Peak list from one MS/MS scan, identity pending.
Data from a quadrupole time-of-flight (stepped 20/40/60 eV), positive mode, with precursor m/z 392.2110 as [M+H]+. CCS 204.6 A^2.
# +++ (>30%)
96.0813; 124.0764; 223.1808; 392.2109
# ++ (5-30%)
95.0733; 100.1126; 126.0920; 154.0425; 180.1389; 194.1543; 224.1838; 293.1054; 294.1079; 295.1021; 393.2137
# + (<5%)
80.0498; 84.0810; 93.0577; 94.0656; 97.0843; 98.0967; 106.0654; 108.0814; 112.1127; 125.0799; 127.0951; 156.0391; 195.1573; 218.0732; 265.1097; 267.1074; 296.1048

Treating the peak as [M+H]+ leaves a neutral of 392.2110 - 1.0073 = 391.2037 Da.
62 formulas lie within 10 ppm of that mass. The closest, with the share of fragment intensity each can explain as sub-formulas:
C21H30ClN3O2 +2.7 ppm, 80%
C20H30N3O3P +3.2 ppm, 80%
C16H30FN5O3S -4.1 ppm, 75%
C19H26FN5O3 +4.5 ppm, 79%
Coverage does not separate C21H30ClN3O2 from C20H30N3O3P; the formula is C21H30ClN3O2 (+2.7 ppm, RDBE 8).
Observed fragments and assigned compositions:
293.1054 C15H18ClN2O2+, loss of C6H13N
223.1808 C13H23N2O+, loss of C8H8ClNO
194.1543 C12H20NO+, loss of C9H11ClN2O
180.1389 C11H18NO+, loss of C10H13ClN2O
126.0920 C7H12NO+, loss of C14H19ClN2O
124.0764 C7H10NO+, loss of C14H21ClN2O
96.0813 C6H10N+, loss of C15H21ClN2O2
Rough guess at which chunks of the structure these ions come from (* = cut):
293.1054 *C(=O)C1CCN(CC(=O)Nc2ccc(C)c(Cl)c2)CC1
223.1808 *CN1CCC(C(=O)N2CCCCCC2)CC1
194.1543 *CCC(CC*)C(=O)N1CCCCCC1
126.0920 *C(=O)N1CCCCCC1
The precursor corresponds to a C21H30ClN3O2 species with structure Cc1ccc(NC(=O)CN2CCC(C(=O)N3CCCCCC3)CC2)cc1Cl.
